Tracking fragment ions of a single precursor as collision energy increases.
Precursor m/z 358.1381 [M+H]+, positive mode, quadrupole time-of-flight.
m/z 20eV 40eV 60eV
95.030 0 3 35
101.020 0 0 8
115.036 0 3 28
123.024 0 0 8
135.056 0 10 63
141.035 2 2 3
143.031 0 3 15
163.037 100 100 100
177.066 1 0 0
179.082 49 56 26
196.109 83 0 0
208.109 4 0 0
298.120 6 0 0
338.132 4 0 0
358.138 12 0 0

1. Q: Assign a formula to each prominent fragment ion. 196.109 C9H14N3O2+, 163.037 C7H6F3O+, 115.036 C6H5F2+
2. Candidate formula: C16H18F3N3O3
3. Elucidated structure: FC(F)(F)c1coc(C)c1CNC(=O)c1n[nH]c2c1CC(C)OC2C
